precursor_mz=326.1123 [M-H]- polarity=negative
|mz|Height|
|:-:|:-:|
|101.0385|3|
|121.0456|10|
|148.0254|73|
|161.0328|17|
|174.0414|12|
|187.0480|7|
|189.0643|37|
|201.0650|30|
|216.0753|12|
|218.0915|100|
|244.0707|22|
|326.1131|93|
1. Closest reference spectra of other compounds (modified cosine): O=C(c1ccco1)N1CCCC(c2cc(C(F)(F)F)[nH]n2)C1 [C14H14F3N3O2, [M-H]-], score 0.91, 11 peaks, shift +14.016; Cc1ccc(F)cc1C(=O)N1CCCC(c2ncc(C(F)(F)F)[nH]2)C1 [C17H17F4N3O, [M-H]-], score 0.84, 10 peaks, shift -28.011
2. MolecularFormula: C15H16F3N3O2
3. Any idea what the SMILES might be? Cc1ccoc1C(=O)N1CCCC(c2cc(C(F)(F)F)[nH]n2)C1
4. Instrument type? Bruker timsTOF Pro 2
5. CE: 40 eV
6. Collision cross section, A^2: 175.0
